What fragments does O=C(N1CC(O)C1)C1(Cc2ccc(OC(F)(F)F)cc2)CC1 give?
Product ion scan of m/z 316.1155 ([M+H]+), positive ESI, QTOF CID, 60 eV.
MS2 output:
200.045:5 175.038:100 129.070:11 128.063:29 127.055:16 127.036:4 115.055:10 109.046:65 103.055:12 83.030:8 77.040:7 68.995:8
CCS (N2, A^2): 166.6
